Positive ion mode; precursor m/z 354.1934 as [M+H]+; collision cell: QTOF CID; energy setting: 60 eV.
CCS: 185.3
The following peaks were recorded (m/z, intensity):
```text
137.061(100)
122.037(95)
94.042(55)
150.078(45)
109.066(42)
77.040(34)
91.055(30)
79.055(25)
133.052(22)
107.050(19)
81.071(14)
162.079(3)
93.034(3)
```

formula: C19H23N5O2
smiles: COc1cccc(CNc2ncnc3c2cnn3C)c1OC1CCCC1
